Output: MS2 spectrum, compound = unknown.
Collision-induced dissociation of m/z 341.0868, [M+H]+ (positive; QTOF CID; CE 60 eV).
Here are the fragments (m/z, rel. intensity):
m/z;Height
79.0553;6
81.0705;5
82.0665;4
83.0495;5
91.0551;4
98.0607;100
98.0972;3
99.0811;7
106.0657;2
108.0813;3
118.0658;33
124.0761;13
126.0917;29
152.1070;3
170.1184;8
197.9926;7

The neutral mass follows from [M+H]+ as 341.0868 - 1.0073 = 340.0795 Da.
Elemental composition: C15H21BrN2O2, +2.6 ppm, RDBE 6.
Peak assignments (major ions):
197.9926 C8H9BrN+, loss of C7H13NO2
170.1184 C9H16NO2+, loss of C6H6BrN
126.0917 C7H12NO+, loss of C8H10BrNO
124.0761 C7H10NO+, loss of C8H12BrNO
118.0658 C8H8N+, loss of C7H14BrNO2
99.0811 C6H11O+, loss of C9H11BrN2O
98.0607 C5H8NO+, loss of C10H14BrNO
81.0705 C6H9+, loss of C9H13BrN2O2
79.0553 C6H7+, loss of C9H15BrN2O2
Matched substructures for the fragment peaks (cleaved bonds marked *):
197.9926 *CCNc1cccc(Br)c1
170.1184 *CCNC(=O)C1CCCOC1C
118.0658 *CCNc1cccc(*)c1
99.0811 *C1CCCOC1C
The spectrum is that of N-{2-[(3-bromophenyl)amino]ethyl}-2-methyloxane-3-carboxamide, C15H21BrN2O2, SMILES CC1OCCCC1C(=O)NCCNc1cccc(Br)c1.
